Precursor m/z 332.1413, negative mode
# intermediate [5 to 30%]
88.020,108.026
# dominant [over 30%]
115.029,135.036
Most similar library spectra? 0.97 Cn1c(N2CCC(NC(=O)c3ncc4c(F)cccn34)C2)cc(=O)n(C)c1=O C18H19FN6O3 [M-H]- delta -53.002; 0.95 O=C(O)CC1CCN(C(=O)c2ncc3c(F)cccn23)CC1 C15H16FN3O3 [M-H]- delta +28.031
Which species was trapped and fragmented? [M-H]-
Which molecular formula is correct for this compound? C17H20FN3O3
Deduce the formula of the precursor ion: C17H19FN3O3-
Functional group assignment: carboxylic acid; amide; pyridine; imidazole; aryl fluoride
Can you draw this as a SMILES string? CC(NC(=O)c1ncc2c(F)cccn12)C1CC(C(=O)O)C1(C)C
MS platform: Bruker timsTOF Pro 2
Energy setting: 60 eV
Collision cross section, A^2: 178.0
